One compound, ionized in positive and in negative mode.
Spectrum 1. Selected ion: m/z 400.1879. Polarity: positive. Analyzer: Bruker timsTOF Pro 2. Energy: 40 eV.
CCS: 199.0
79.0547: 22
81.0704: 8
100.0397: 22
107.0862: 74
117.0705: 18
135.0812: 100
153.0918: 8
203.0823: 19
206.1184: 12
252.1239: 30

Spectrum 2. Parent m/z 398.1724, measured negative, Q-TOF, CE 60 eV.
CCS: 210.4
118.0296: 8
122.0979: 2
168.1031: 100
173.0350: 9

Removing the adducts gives 399.1806 from 400.1879 as [M+H]+, 399.1797 from 398.1724 as [M-H]-.
formula: C21H25N3O5
fragments: from the [M-H]- precursor, 173.0350 C9H5N2O2-, 168.1031 C9H14NO2-, 118.0296 C7H4NO-
smiles: COc1ccc(-c2noc(CCC(=O)N3C(C(=O)O)CC4CCCCC43)n2)cc1
